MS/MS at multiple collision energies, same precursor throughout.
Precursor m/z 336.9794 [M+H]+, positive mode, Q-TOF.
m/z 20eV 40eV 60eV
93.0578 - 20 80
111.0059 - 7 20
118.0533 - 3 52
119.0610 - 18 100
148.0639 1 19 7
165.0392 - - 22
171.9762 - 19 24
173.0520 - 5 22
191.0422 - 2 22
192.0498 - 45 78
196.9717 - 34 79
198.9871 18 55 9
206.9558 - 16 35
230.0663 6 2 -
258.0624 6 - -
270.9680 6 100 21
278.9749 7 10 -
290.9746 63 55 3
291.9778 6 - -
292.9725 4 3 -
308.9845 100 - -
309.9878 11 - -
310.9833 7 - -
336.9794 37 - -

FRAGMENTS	308.9845 C10H9BrF3N2O+; 290.9746 C10H7BrF3N2+; 270.9680 C10H6BrF2N2+; 206.9558 C8H4BrN2+; 198.9871 C7H8BrN2+; 192.0498 C10H6F2N2+; 171.9762 C6H7BrN+; 111.0059 C3H2F3O+
FORMULA	C11H8BrF3N2O2
SMILES	O=C1CN(C(=O)CC(F)(F)F)c2cc(Br)ccc2N1
